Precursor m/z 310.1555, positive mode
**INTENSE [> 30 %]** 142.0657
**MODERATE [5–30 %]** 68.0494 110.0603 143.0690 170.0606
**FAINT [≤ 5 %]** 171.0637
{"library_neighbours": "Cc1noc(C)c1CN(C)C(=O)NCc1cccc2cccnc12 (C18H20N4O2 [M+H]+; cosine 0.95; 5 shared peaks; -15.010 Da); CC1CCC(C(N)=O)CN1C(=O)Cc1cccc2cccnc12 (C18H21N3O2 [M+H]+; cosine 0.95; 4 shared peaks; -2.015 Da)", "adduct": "[M+H]+", "candidate_formulas": "C9H21FN7O2P (+1.2 ppm), C18H19N3O2 (+1.6 ppm), C10H23N5O4S (+3.7 ppm), C13H20ClN7 (+4.4 ppm), C11H24FN5S2 (+8.1 ppm); 26 CHNOPSFCl formulas within 10 ppm", "formula": "C18H19N3O2", "precursor_ion": "C18H20N3O2+", "rdbe": "11", "smiles": "Cc1noc(C)c1CN(C)C(=O)Cc1cccc2cccnc12", "name": "N-[(3,5-dimethyl-1,2-oxazol-4-yl)methyl]-N-methyl-2-(quinolin-8-yl)acetamide", "instrument": "Bruker timsTOF Pro 2", "collision_energy": "40 eV", "ccs": "167.9"}
